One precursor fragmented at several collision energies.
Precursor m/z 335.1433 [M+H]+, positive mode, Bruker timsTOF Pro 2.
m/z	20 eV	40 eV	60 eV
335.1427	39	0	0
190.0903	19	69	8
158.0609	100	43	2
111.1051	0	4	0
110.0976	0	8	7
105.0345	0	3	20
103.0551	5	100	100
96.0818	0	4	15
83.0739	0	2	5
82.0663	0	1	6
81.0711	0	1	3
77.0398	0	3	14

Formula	C17H22N2O3S
Smiles	N1(Cc2ncc(-c3ccccc3)o2)CCCCC1CS(C)(=O)=O
